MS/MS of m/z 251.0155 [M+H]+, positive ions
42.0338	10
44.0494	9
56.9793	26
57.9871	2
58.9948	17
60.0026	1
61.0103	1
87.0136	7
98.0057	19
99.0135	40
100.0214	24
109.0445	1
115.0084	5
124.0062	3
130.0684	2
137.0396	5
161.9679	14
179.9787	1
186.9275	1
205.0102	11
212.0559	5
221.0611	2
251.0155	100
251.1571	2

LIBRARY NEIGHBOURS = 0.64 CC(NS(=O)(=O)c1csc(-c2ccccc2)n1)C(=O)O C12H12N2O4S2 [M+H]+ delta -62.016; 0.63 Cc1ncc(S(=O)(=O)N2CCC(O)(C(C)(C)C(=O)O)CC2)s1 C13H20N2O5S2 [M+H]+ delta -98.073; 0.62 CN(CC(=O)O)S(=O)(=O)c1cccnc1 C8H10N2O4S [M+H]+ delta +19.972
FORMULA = C7H10N2O4S2
RDBE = 4
SMILES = Cc1ncc(S(=O)(=O)N(C)CC(=O)O)s1
INSTRUMENT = Orbitrap ID-X, MSn scans merged into one pseudo-MS2
COLLISION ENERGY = stepped or merged NCE 20/40/45/60
